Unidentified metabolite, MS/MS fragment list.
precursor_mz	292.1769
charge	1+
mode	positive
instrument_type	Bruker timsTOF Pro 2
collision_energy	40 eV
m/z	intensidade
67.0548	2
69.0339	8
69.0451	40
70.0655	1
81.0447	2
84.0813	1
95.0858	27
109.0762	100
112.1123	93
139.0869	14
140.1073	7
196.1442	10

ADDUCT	[M+H]+
NEUTRAL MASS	291.1695
PRECURSOR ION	C14H22N5O2+
FRAGMENTS	196.1442 C10H18N3O+; 139.0869 C7H11N2O+; 112.1123 C7H14N+; 109.0762 C6H9N2+; 69.0451 C3H5N2+
FORMULA	C14H21N5O2
RDBE	7
GROUPS	amide, pyrazole
NAME	2-methyl-N-[2-methyl-1-(3-methyl-1,2,4-oxadiazol-5-yl)propyl]-2-(1H-pyrazol-1-yl)propanamide
SMILES	Cc1noc(C(NC(=O)C(C)(C)n2cccn2)C(C)C)n1
